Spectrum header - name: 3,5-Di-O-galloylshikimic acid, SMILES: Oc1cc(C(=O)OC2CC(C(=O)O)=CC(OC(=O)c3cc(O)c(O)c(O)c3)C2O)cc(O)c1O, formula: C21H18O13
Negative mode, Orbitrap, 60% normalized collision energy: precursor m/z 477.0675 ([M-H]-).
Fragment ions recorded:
{"mz": [69.0343,81.0343,93.0343,95.0136,97.0293,107.0136,111.0450,123.0086,124.0164,125.0242,137.0243,139.0036,141.0192,151.0036,168.0064,169.0141,201.0555,219.0659,263.0556], "intensity": [3,3,42,3,3,5,2,15,20,100,61,2,3,4,4,39,5,4,2]}
